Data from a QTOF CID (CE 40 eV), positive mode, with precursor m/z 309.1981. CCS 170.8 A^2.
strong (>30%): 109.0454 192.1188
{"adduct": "[M+H]+", "candidate_formulas": "C10H25FN8S (+0.4 ppm), C17H25FN2O2 (+2.7 ppm), C20H24N2O (+6.4 ppm), C12H28N4O3S (+8.5 ppm); 16 CHNOPSFCl formulas within 10 ppm", "formula": "C17H25FN2O2", "fragments": "192.1188 C12H15FN+, 109.0454 C7H6F+", "diagnostic_ions": "109.0454 = fluorobenzyl", "smiles": "OC1(CNC2CCN(Cc3cccc(F)c3)CC2)CCOC1"}
